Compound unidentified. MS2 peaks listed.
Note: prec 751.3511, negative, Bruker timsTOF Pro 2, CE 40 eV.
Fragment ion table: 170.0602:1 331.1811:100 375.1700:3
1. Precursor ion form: [2M-H]-
2. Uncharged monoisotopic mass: 376.1787
3. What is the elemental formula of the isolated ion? C46H47N4O6-
4. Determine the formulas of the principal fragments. 375.1700 C23H23N2O3-, 331.1811 C22H23N2O-
5. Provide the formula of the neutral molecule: C23H24N2O3
6. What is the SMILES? Cc1cccc2[nH]cc(CC(=O)N3CCC(C(=O)O)(c4ccccc4)CC3)c12
7. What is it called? 1-[2-(4-methyl-1H-indol-3-yl)acetyl]-4-phenylpiperidine-4-carboxylic acid
